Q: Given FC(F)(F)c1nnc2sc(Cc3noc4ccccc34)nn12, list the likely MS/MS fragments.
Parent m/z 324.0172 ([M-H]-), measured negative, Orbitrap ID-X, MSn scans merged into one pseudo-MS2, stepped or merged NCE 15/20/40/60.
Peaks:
5-30%: 90.035 [C6H4N-]; 136.013; 138.971; 205.988. above 30% of base peak: 57.976; 118.030 [C7H4NO-]; 167.985; 204.980 [C5F3N4S-].
